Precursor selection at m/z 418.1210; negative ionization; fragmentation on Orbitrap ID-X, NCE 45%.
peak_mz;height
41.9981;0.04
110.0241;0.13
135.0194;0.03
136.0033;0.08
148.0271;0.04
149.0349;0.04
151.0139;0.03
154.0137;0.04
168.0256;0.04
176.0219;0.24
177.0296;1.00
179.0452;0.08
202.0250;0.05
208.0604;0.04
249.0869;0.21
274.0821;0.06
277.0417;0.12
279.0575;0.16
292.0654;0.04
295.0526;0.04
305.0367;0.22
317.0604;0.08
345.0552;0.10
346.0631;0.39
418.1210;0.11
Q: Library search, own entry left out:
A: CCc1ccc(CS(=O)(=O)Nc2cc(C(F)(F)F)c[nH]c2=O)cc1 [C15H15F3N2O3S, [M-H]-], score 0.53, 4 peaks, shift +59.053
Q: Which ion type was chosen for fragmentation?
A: [M-H]-
Q: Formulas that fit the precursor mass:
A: C14H20F2N7O4P (+0.1 ppm), C10H26ClN9O3S2 (-1.4 ppm), C20H19F2N3O5 (-2.4 ppm), C23H21ClF3NO (+4.5 ppm); 97 CHNOPSFCl formulas within 5 ppm
Q: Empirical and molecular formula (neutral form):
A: C20H19F2N3O5
Q: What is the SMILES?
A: CC1CCOC2Cn3cc(C(=O)NCc4ccc(F)cc4F)c(=O)c(O)c3C(=O)N12
Q: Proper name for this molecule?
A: Dolutegravir
